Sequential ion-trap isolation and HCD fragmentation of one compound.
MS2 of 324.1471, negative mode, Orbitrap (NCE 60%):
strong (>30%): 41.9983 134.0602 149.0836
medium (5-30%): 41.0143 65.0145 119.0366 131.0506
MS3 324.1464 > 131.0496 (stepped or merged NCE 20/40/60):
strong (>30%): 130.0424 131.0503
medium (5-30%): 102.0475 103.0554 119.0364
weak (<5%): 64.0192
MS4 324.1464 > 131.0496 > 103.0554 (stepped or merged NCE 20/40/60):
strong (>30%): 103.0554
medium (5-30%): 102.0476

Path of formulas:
C17H18N5O2- -(C8H11N5O)-> C9H7O- -(CO)-> C8H7-
ADDUCT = [M-H]-
FORMULA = C17H19N5O2
NAME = N-{4-ethyl-6-methyl-1H,6H-[1,2]diazolo[3,4-c]pyrazol-3-yl}-7-hydroxy-2,3-dihydro-1H-indene-1-carboxamide
SMILES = c12c(O)cccc1CCC2C(=O)Nc1[nH]nc2c1c(CC)nn2C
